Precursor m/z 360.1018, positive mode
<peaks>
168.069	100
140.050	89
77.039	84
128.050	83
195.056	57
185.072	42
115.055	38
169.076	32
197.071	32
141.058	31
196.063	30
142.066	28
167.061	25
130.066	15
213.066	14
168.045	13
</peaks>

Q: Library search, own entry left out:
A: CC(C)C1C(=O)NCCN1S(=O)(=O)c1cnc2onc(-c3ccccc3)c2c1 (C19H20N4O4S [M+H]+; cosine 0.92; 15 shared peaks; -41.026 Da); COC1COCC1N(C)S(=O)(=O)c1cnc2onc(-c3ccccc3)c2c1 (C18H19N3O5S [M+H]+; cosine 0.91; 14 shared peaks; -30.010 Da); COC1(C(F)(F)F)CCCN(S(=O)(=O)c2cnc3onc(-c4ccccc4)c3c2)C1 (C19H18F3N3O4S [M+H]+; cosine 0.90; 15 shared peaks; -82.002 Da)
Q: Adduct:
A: [M+H]+
Q: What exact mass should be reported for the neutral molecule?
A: 359.0940
Q: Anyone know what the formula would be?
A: C17H17N3O4S
Q: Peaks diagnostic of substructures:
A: 77.039 = phenyl
Q: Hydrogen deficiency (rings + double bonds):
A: 11
Q: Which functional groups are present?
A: alcohol; sulfonamide; benzene ring; pyridine; piperidine
Q: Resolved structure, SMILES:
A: O=S(=O)(c1cnc2onc(-c3ccccc3)c2c1)N1CCC(O)CC1
Q: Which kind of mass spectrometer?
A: Bruker timsTOF Pro 2
Q: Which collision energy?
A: 60 eV
Q: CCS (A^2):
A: 186.6
